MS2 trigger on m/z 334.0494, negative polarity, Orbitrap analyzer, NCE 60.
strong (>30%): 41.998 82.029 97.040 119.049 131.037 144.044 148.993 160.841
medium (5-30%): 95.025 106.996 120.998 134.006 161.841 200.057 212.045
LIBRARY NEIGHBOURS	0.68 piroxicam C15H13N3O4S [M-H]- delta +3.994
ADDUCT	[M-H]-
FORMULA	C14H13N3O5S
CLASS	Benzothiazines
GROUPS	amide; sulfonamide; benzene ring
SMILES	c1ccc2c(c1)C(O)=C(C(=O)Nc1cc(C)on1)N(C)S2(=O)=O
NAME	isoxicam
